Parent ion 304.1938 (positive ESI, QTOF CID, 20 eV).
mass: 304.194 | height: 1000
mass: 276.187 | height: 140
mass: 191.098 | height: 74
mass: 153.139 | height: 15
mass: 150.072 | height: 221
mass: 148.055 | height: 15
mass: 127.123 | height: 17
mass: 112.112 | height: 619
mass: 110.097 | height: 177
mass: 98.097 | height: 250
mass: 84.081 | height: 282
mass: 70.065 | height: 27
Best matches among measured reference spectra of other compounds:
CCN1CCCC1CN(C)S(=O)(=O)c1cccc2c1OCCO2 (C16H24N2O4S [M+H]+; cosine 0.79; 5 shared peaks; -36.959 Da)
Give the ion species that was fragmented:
[M+H]+
What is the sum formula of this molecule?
C16H22FN5
Peak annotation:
112.112 C7H14N+; 110.097 C7H12N+; 98.097 C6H12N+; 84.081 C5H10N+
Diagnostic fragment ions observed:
84.081 = tetrahydropyridinium (piperidine type)
Predicted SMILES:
CC1CC(NCc2cn(-c3ccc(F)cc3)nn2)CCN1C
Common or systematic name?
N-{[1-(4-fluorophenyl)-1H-1,2,3-triazol-4-yl]methyl}-1,2-dimethylpiperidin-4-amine
